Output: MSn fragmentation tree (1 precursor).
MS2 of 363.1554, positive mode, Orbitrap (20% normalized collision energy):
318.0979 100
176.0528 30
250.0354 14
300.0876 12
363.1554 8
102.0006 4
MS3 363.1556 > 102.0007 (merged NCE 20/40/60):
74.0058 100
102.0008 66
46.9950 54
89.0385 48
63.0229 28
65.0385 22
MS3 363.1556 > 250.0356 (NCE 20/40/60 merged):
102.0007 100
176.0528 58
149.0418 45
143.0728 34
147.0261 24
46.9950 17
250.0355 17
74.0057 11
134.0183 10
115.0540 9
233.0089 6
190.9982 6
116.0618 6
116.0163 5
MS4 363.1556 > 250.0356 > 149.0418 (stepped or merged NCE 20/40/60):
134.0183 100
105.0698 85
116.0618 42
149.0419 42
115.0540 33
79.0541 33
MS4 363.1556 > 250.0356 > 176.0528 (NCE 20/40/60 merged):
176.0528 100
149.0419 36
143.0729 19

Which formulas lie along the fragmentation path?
C19H27N2OS2+ -(C16H23NS)-> C3H4NOS+
C19H27N2OS2+ -(C7H15N)-> C12H12NOS2+ -(C3H3NOS)-> C9H9S+
C19H27N2OS2+ -(C7H15N)-> C12H12NOS2+ -(C2H2OS)-> C10H10NS+
Which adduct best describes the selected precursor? [M+H]+. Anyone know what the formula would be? C19H26N2OS2. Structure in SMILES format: CN(C)C(CNC(=O)CSC1CCCC1)c1csc2ccccc12.
